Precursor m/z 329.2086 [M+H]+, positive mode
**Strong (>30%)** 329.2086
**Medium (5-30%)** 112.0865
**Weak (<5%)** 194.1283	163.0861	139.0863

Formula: C17H24N6O
Precursor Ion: C17H25N6O+
Rdbe: 9
Smiles: c1(C)cc(N2CCN(C(=O)c3ccnn3C)CC2)nc(C(C)C)n1
Instrument: Orbitrap ID-X
Collision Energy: 20% (normalized)
